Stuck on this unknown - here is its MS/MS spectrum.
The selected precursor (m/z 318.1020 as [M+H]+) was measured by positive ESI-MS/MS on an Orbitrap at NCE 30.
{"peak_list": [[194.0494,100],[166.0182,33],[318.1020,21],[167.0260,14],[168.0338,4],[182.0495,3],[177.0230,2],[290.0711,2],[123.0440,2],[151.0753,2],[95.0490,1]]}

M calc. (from [M+H]+): 318.1020 - 1.0073 = 317.0947 Da
Of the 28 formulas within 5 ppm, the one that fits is C14H15N5O2S (+0.2 ppm, RDBE 10).
Can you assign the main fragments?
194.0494 C7H8N5S+, loss of C7H8O2
182.0495 C6H8N5S+, loss of C8H8O2
168.0338 C5H6N5S+, loss of C9H10O2
167.0260 C5H5N5S+, loss of C9H11O2
166.0182 C5H4N5S+, loss of C9H12O2
Fragment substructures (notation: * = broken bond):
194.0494 *CCSc1nc2ncnc(N)c2[nH]1
182.0495 *CSc1nc2ncnc(N)c2[nH]1
168.0338 *Sc1nc2ncnc(N)c2[nH]1
167.0260 *Sc1nc2ncnc(N)c2[nH]1
These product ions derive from COc1ccccc1OCCSc1nc2ncnc(N)c2[nH]1, molecular formula C14H15N5O2S.
Chemical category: Organoheterocyclic compounds > Imidazopyrimidines
